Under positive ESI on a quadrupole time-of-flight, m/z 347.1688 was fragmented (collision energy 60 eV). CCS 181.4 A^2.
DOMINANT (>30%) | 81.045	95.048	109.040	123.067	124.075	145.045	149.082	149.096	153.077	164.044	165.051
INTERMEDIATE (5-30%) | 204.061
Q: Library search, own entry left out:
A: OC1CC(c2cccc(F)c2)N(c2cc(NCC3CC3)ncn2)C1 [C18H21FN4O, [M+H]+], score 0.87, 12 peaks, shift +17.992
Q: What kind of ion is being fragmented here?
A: [M+H]+
Q: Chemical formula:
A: C18H20F2N4O
Q: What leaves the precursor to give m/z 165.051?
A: C8H14N4O
Q: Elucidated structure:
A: OC1CC(c2ccc(F)c(F)c2)N(c2cc(NCC3CC3)ncn2)C1
